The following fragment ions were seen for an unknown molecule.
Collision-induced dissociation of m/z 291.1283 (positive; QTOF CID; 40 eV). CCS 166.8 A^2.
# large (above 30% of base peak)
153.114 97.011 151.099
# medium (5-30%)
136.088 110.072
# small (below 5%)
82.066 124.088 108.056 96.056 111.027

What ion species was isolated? [M+H]+
Label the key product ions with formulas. 153.114 C7H13N4+, 151.099 C7H11N4+, 136.088 C7H10N3+, 124.088 C6H10N3+, 110.072 C5H8N3+, 108.056 C5H6N3+, 97.011 C5H5S+, 82.066 C5H8N+
The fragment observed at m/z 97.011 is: C5H5S+
The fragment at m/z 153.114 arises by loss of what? C7H6OS
Give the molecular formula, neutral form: C14H18N4OS
Calc. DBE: 8
What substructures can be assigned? amide, piperidine, thiophene
2D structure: O=C(CCc1cccs1)N1CCC(c2nnc[nH]2)CC1
